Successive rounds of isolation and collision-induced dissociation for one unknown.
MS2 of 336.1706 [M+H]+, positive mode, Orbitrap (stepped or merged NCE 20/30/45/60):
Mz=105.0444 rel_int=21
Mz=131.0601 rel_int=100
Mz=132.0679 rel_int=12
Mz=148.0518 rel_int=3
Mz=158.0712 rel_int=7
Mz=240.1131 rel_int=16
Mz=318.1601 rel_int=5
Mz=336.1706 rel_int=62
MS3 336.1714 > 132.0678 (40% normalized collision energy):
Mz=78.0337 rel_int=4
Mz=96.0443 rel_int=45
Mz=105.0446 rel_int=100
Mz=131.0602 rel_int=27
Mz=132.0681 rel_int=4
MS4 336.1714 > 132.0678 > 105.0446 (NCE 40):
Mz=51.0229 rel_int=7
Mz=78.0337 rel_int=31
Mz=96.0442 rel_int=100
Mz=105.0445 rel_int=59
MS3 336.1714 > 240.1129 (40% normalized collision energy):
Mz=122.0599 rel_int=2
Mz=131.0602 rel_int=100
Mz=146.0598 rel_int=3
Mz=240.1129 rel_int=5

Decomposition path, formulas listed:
C20H22N3O2+ -(C12H14NO2)-> C8H8N2+ -(C2H3)-> C6H5N2+
C20H22N3O2+ -(C6H8O)-> C14H14N3O+
Q: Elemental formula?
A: C20H21N3O2
Q: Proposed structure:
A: O=C(Nc1cccc(OCc2cn3ccccc3n2)c1)C1CCCC1
